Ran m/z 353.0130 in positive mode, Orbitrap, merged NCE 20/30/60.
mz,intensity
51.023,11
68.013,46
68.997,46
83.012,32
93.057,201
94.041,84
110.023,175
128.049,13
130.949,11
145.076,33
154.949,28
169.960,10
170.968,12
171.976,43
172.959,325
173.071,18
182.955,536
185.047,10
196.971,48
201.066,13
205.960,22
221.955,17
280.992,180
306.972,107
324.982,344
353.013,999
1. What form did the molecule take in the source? [M+H]+
2. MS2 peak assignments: 324.982 C12H10BrN2O4+; 306.972 C12H8BrN2O3+; 280.992 C11H10BrN2O2+; 110.023 C5H4NO2+
3. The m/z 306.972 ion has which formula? C12H8BrN2O3+
4. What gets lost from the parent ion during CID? C2H4 (ethylene) to 324.982; C2H6O (ethanol) to 306.972
5. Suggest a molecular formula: C14H13BrN2O4
6. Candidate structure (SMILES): CCOC(=O)c1nn(-c2cccc(Br)c2)c(=O)cc1OC
